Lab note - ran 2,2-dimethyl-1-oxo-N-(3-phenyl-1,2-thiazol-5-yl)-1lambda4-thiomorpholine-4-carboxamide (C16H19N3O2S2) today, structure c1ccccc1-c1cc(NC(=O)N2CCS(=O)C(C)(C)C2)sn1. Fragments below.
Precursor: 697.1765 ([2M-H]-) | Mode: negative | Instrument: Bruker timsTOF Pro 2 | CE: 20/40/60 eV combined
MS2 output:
strong (>30%): 348.0847 [C16H18N3O2S2-] 128.0545 [C6H10NS-]
medium (5-30%): 175.0333 [C9H7N2S-]
weak (<5%): 72.9995 [C2H3NS-] 233.0217
Collision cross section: 261.4
